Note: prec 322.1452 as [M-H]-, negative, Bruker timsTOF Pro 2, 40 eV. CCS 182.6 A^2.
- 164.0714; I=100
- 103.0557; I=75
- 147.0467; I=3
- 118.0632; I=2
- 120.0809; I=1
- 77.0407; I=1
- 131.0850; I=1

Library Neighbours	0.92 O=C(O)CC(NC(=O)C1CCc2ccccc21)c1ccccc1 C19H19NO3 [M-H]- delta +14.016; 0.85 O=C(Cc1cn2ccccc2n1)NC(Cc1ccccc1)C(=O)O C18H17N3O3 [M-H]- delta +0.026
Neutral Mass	323.1521
Formula	C20H21NO3
Fragments	164.0714 C9H10NO2-, 147.0467 C9H7O2-, 103.0557 C8H7-
Smiles	c12ccccc1CCCC2C(=O)NC(CC(=O)O)c1ccccc1
